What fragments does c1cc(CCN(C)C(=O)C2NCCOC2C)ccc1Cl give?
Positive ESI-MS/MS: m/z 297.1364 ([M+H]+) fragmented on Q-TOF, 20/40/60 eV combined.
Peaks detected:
mz,intensity,formula
297.137,180,C15H22ClN2O2+
170.073,331,C9H13ClN+
139.031,215,C8H8Cl+
103.055,105,C8H7+
100.076,999,C5H10NO+
82.066,98,C5H8N+
77.039,25,C6H5+
72.081,40,C4H10N+
